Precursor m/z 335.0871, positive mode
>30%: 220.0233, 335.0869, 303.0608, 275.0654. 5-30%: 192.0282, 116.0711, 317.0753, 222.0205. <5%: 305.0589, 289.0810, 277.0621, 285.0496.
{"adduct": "[M+H]+", "neutral_mass": "334.0787", "candidate_formulas": "C11H18F3O6P (+1.5 ppm), C8H17ClF2N6O2S (+2.4 ppm), C16H15FN2O3S (+3.2 ppm), C13H11FN6O4 (-8.3 ppm), C16H12F2N2O4 (+9.9 ppm); 99 CHNOPSFCl formulas within 10 ppm", "formula": "C16H15FN2O3S", "precursor_ion": "C16H16FN2O3S+", "smiles": "COC(=O)C1(NC(=O)Cc2nc(-c3ccc(F)cc3)cs2)CC1", "instrument": "Bruker timsTOF Pro 2", "collision_energy": "20 eV", "ccs": "175.8"}
